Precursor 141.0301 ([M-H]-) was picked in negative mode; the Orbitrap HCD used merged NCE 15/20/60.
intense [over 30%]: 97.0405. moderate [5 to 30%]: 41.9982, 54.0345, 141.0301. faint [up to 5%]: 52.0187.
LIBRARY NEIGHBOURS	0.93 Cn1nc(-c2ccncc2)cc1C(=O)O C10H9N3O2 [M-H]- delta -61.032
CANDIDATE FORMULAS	C3H8F2N2S (-1.8 ppm), C5H6N2O3 (-3.3 ppm)
FORMULA	C5H6N2O3
PRECURSOR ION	C5H5N2O3-
FRAGMENTS	97.0405 C4H5N2O-; 41.9982 CNO-
SMILES	Cn1c(C(=O)O)c[nH]c1=O
